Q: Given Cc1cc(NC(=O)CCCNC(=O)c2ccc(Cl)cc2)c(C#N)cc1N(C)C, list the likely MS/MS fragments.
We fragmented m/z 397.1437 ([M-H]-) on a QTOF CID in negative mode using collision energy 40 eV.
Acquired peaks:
111.0008 10 C6H4Cl-
158.0726 14 C9H8N3-
159.0808 100
167.0271 3 C9H8ClO-
174.1039 49 C10H12N3-
194.0379 21 C10H9ClNO-
204.0234 3 C11H7ClNO-
222.0332 15 C11H9ClNO2-
CCS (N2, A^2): 200.0
